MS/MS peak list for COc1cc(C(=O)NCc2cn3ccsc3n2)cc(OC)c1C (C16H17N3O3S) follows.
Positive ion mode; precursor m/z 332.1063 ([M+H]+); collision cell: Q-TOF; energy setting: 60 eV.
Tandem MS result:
[77.0393,0.16] <C6H5+>; [91.0547,0.72] <C7H7+>; [108.0576,0.19]; [111.0018,0.68]; [121.0292,0.31]; [123.0813,0.20] <C8H11O+>; [136.0524,0.31]; [137.0175,1.00] <C6H5N2S+>
CCS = 184.5
